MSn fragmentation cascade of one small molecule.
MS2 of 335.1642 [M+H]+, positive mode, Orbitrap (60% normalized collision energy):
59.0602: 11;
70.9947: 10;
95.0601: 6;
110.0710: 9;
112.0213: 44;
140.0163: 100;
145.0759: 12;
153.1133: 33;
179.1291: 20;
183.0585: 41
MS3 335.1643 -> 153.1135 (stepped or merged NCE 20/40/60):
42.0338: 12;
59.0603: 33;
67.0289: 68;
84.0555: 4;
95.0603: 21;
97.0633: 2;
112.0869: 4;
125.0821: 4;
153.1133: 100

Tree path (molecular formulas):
C15H23N6OS+ -(C8H10N2OS)-> C7H13N4+
Neutral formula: C15H22N6OS
Candidate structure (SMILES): C(CNc1cc(NCC)nc(C)n1)NC(=O)c1sc(C)nc1C
